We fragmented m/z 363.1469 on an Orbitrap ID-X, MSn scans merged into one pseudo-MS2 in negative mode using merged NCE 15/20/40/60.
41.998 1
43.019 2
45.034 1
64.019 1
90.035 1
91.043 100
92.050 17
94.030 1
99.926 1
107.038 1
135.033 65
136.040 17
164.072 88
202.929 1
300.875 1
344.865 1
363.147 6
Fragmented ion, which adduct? [M-H]-. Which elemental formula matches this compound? C20H20N4O3. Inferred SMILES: CCOC(=O)c1ccc(NC(=O)NCc2ccc(-n3cccn3)cc2)cc1.
